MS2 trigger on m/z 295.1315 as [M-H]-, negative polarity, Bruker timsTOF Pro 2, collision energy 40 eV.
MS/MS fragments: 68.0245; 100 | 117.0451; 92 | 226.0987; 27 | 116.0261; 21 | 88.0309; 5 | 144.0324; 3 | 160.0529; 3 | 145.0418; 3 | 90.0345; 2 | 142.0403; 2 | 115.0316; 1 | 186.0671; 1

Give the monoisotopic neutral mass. 296.1386
How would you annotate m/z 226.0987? C13H12N3O-
Elemental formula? C15H16N6O
Degree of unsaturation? 11
Which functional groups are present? amide; benzene ring; pyrrolidine; pyrazole
SMILES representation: O=C(c1n[nH]c2ccccc12)N1CCCC1Cn1ccnn1
What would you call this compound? 3-[(2S)-2-[(1H-1,2,3-triazol-1-yl)methyl]pyrrolidine-1-carbonyl]-1H-indazole
